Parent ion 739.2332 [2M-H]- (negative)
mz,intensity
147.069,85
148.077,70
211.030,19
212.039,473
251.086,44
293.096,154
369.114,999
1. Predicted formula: C16H22N2O6S
2. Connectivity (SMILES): COCC1(C(=O)O)CCCN1S(=O)(=O)c1ccc(C)c(NC(C)=O)c1
3. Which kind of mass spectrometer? Bruker timsTOF Pro 2
4. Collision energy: 20/40/60 eV combined
5. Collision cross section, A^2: 253.2
